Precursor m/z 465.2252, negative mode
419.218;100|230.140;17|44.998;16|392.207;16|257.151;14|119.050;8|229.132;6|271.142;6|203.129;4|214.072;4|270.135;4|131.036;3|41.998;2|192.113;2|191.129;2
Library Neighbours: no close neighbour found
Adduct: [M+HCOO]-
Neutral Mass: 420.2274
Formula: C23H28N6O2
Neutral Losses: CH2O2 (formic acid from the adduct) to 419.218
Diagnostic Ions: 41.998 = cyanate
Rdbe: 13
Groups: amide, methoxy, benzene ring, piperidine, pyrazole, pyrimidine
Smiles: COc1ccc(CCC(=O)Nc2cnn(-c3ncncc3N3CCC(C)CC3)c2)cc1
Name: 3-(4-METHOXYPHENYL)-N-{1-[5-(4-METHYLPIPERIDIN-1-YL)PYRIMIDIN-4-YL]-1H-PYRAZOL-4-YL}PROPANAMIDE
Instrument: Orbitrap ID-X, MSn scans merged into one pseudo-MS2
Collision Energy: merged NCE 15/20/40/60
